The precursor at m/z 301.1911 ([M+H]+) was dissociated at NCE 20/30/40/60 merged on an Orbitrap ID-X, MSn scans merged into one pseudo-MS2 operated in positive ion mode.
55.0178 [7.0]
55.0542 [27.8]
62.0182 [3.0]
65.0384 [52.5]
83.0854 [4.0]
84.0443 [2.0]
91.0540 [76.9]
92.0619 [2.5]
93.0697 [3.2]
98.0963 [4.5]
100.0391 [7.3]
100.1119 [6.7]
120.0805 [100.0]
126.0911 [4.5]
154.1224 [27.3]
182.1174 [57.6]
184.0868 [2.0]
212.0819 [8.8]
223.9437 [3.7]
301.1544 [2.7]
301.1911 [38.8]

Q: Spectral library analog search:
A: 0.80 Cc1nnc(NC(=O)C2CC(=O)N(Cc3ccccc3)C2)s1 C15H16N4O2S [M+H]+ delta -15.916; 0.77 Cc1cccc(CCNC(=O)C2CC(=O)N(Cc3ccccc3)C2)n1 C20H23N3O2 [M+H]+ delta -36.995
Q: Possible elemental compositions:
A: C18H24N2O2 (+0.2 ppm), C11H24N8S (-2.1 ppm), C13H25ClN6 (+3.0 ppm); 10 CHNOPSFCl formulas within 5 ppm
Q: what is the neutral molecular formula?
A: C18H24N2O2
Q: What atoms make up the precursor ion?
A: C18H25N2O2+
Q: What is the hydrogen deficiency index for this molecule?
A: 8
Q: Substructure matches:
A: amide, lactam, benzene ring
Q: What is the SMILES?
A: Cc1ccccc1N1CC(C(=O)N2CCCCCC2)CC1=O
Q: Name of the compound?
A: 4-(azepan-1-ylcarbonyl)-1-(2-methylphenyl)pyrrolidin-2-one
